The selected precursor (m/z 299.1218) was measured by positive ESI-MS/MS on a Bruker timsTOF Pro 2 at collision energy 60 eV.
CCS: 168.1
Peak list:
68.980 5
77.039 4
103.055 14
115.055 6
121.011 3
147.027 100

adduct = [M+H]+
formula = C17H18N2OS
name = 2-{[(1-benzothiophen-3-yl)methyl][(pyridin-3-yl)methyl]amino}ethan-1-ol
smiles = OCCN(Cc1cccnc1)Cc1csc2ccccc12
